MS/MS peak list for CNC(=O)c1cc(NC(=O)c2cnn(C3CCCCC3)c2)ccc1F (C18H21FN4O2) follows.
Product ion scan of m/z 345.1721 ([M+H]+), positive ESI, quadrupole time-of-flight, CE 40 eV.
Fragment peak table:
83.086 | 3 C6H11+
95.024 | 26 C4H3N2O+
112.056 | 2 C6H7FN+
138.036 | 5 C7H5FNO+
139.019 | 2
164.015 | 3 C8H3FNO2+
169.078 | 6 C8H10FN2O+
177.103 | 3 C10H13N2O+
204.058 | 6 C10H7FN3O+
232.052 | 100 C11H7FN3O2+
314.130 | 5 C17H17FN3O2+
Collision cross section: 187.6
